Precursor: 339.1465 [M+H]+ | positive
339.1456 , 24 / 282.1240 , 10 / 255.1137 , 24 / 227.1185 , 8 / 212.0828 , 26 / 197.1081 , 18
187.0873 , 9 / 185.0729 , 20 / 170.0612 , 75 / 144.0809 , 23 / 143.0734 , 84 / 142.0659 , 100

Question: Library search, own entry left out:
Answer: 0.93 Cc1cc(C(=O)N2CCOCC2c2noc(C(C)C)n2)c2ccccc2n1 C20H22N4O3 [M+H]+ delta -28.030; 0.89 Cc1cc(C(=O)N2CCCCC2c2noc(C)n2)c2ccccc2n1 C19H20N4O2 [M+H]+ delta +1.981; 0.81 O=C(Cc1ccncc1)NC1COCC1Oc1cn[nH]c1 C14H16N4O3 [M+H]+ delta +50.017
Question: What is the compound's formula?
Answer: C18H18N4O3
Question: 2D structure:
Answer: Cc1cc(C(=O)N2CCOCC2c2noc(C)n2)c2ccccc2n1
Question: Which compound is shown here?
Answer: 2-methyl-4-[3-(5-methyl-1,2,4-oxadiazol-3-yl)morpholine-4-carbonyl]quinoline
Question: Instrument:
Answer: Bruker timsTOF Pro 2
Question: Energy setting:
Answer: 40 eV
